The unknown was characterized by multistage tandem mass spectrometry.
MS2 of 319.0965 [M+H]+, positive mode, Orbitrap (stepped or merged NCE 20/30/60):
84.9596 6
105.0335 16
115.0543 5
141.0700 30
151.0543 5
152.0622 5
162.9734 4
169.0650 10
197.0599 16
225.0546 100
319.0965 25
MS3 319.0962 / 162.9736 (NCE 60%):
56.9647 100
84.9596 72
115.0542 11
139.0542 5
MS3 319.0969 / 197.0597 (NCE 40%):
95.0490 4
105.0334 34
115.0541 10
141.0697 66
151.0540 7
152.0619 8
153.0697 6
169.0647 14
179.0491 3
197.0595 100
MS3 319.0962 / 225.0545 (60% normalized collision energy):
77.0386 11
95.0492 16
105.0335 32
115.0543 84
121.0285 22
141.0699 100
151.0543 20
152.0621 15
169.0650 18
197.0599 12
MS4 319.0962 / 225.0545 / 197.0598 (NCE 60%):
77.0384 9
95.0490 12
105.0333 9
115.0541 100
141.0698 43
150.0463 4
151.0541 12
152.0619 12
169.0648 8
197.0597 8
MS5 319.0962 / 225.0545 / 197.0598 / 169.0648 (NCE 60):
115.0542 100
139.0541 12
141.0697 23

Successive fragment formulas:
C20H15O4+, minus C7H6O2 gives C13H9O2+
C20H15O4+, minus C6H6O gives C14H9O3+, minus CO gives C13H9O2+, minus CO gives C12H9O+
{"formula": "C20H14O4", "smiles": "O=C1OC(c2ccc(O)cc2)(c2ccc(O)cc2)c2ccccc21", "name": "phenolphthalein"}
